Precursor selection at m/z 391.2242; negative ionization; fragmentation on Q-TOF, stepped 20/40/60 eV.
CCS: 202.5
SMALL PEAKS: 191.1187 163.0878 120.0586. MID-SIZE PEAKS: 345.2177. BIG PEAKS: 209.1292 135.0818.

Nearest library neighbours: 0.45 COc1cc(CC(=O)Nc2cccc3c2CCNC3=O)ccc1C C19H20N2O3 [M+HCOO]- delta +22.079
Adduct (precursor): [M+HCOO]-
How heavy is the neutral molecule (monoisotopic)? 346.2256
Which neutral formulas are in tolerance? C20H30N2O3 (+1.0 ppm), C10H28F2N8O3 (+2.2 ppm), C18H29F3N2O (+8.1 ppm); 18 CHNOPSFCl formulas within 10 ppm
Formula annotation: C20H30N2O3
Precursor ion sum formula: C21H31N2O5-
Fragment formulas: 345.2177 C20H29N2O3-, 209.1292 C11H17N2O2-, 135.0818 C9H11O-
Losses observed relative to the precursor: CH2O2 (formic acid from the adduct) to 345.2177
Structural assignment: CCNC(=O)C1(NC(=O)CCOc2ccc(C(C)C)cc2)CCCC1
Structure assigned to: N-ethyl-1-{3-[4-(propan-2-yl)phenoxy]propanamido}cyclopentane-1-carboxamide
